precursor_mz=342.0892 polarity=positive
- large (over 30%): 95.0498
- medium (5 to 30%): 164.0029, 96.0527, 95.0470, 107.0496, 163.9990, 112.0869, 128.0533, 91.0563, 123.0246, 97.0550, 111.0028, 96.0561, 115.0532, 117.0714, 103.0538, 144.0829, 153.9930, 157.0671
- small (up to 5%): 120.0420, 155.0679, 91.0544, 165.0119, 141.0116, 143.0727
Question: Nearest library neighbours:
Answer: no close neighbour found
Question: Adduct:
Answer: [M+Na]+
Question: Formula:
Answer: C15H17N3O3S
Question: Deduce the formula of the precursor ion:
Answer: C15H17N3NaO3S+
Question: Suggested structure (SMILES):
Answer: CC(=O)Nc1nc(C(=O)N(Cc2ccc(C)o2)C2CC2)cs1
Question: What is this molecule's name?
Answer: N-cyclopropyl-2-acetamido-N-[(5-methylfuran-2-yl)methyl]-1,3-thiazole-4-carboxamide
Question: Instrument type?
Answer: Bruker timsTOF Pro 2
Question: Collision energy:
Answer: 60 eV
Question: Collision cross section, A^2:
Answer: 180.0
